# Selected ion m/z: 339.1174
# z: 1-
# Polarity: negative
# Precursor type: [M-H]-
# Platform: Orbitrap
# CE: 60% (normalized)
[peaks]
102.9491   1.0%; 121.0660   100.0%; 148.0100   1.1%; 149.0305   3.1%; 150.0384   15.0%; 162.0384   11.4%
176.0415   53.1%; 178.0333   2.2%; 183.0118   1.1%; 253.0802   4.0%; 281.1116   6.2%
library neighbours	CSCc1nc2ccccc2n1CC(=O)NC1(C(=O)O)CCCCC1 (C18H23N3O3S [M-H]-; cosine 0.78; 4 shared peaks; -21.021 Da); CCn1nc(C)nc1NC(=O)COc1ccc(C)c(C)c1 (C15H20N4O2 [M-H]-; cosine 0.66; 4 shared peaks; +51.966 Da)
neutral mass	340.1245
formula	C19H20N2O2S
smiles	Cc1cc(C)cc(OCC(=O)Nc2sc3c(c2C#N)CCCC3)c1
